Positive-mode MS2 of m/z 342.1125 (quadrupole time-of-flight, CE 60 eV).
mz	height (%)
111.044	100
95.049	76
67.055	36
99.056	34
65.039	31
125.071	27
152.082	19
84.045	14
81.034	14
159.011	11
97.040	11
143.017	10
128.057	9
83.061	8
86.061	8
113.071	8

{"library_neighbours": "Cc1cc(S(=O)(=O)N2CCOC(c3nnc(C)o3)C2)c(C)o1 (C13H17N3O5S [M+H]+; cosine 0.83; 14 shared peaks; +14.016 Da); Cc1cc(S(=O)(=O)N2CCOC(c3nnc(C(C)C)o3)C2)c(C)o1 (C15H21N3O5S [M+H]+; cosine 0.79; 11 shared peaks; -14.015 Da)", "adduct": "[M+H]+", "candidate_formulas": "C14H17ClFN5O2 (-0.8 ppm), C14H19N3O5S (+2.0 ppm), C15H21ClN3O2P (-2.3 ppm), C17H18F3NOS (-2.6 ppm), C17H24ClNS2 (+4.0 ppm); 76 CHNOPSFCl formulas within 10 ppm", "formula": "C14H19N3O5S", "smiles": "CCc1nnc(C2CN(S(=O)(=O)c3cc(C)oc3C)CCO2)o1", "name": "4-[(2,5-dimethylfuran-3-yl)sulfonyl]-2-(5-ethyl-1,3,4-oxadiazol-2-yl)morpholine"}
